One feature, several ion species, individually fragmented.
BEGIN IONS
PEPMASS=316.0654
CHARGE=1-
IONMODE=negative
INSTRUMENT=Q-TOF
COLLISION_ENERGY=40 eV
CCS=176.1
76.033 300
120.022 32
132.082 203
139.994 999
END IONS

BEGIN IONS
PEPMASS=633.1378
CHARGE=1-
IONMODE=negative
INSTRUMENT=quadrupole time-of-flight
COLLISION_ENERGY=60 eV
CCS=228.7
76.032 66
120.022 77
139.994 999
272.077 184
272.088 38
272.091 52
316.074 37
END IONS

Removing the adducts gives 317.0727 from 316.0654 as [M-H]-; 317.0725 from 633.1378 as [2M-H]-.
Q: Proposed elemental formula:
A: C16H15NO4S
Q: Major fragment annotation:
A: from the [2M-H]- precursor, 139.994 C6H4O2S-; 120.022 C7H4O2-; 76.032 C6H4-
Q: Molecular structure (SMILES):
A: CC1CN(S(=O)(=O)c2ccc(C(=O)O)cc2)c2ccccc21
Q: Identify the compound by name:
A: 4-[(3-methyl-2,3-dihydro-1H-indol-1-yl)sulfonyl]benzoic acid
